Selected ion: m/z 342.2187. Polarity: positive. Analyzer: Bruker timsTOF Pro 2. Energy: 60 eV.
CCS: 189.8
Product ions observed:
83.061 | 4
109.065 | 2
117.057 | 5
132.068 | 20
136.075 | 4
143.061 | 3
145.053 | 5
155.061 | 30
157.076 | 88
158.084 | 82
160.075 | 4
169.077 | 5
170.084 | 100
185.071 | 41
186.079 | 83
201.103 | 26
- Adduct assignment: [M+H]+
- Top-ranked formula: C20H27N3O2
- Structure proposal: C1CCCCCC1C(=O)NC(c1ccc(OC)cc1)c1nccn1C
